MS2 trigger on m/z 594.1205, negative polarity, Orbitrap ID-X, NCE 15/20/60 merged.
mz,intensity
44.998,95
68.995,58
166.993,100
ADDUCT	[M+HCOO]-
NEUTRAL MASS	549.1222
PRECURSOR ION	C25H22F6NO9-
FRAGMENTS	166.993 C3HF6O-; 68.995 CF3-; 44.998 CHO2-
FORMULA	C24H21F6NO7
RDBE	12
CLASS	Organoheterocyclic compounds > Benzodioxoles
GROUPS	alcohol, carbamate, benzene ring, piperidine, trifluoromethyl
SMILES	O=C(OC(C(F)(F)F)C(F)(F)F)N1CCC(C(O)(c2ccc3c(c2)OCO3)c2ccc3c(c2)OCO3)CC1
NAME	KML-29
